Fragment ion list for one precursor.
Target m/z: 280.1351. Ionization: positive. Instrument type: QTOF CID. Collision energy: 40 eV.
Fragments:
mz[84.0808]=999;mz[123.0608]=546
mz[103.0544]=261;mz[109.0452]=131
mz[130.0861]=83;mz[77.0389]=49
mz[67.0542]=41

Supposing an [M+H]+ ion, M works out to 280.1351 - 1.0073 = 279.1278 Da.
Of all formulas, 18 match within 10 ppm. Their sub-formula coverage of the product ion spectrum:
C15H18FNO3 +2.7 ppm, 100%
C13H15F2N5 -6.2 ppm, 96%
C8H15F2N7O2 +8.2 ppm, 88%
The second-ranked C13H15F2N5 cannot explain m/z 130.0861, whereas C15H18FNO3 assigns it as C6H12NO2+.
The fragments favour C15H18FNO3 (+2.7 ppm; RDBE 7).
Main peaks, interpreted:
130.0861 C6H12NO2+, loss of C9H7FO
123.0608 C8H8F+, loss of C7H11NO3
109.0452 C7H6F+, loss of C8H13NO3; fluorobenzyl
103.0544 C8H7+, loss of C7H12FNO3
84.0808 C5H10N+, loss of C10H9FO3
Annotated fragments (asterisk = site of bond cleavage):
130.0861 *NC1(C(=O)O)CCCC1
123.0608 *CCc1ccccc1F
109.0452 *Cc1ccccc1F
103.0544 *CCc1ccccc1*
Hence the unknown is O=C(CCc1ccccc1F)NC1(C(=O)O)CCCC1, corresponding to C15H18FNO3.
